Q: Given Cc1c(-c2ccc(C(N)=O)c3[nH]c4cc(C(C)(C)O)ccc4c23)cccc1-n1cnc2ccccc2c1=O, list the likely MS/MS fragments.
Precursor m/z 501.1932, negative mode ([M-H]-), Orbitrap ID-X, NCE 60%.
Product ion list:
41.9980 , 5 [CNO-]; 145.0401 , 4 [C8H5N2O-]; 414.1596 , 2 [C28H20N3O-]; 438.1589 , 2 [C30H20N3O-]; 440.1749 , 100 [C30H22N3O-]; 442.1542 , 29 [C29H20N3O2-]; 456.1700 , 15 [C30H22N3O2-]; 458.1856 , 38 [C30H24N3O2-]; 465.1702 , 6 [C31H21N4O-]; 467.1497 , 3 [C30H19N4O2-]; 483.1809 , 10 [C31H23N4O2-]
